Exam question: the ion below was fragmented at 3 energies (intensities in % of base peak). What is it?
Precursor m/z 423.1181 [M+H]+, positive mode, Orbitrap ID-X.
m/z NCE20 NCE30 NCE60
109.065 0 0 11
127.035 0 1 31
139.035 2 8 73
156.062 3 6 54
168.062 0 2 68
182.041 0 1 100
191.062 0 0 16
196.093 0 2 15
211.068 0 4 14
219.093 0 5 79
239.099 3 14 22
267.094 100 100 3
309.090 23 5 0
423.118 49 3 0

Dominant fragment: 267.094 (C13H13F2N2O2+) at low energy, 182.041 (C9H6F2NO+) at high energy.
- Annotate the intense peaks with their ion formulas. 309.090 C14H17N2O4S+; 267.094 C13H13F2N2O2+; 239.099 C12H13F2N2O+; 219.093 C12H12FN2O+; 211.068 C10H9F2N2O+; 196.093 C11H12F2N+; 191.062 C10H8FN2O+; 182.041 C9H6F2NO+
- What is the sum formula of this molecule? C20H20F2N2O4S
- Propose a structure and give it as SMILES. Cc1ccc(S(=O)(=O)CCCN2C(=O)NC(C)(c3ccc(F)cc3F)C2=O)cc1
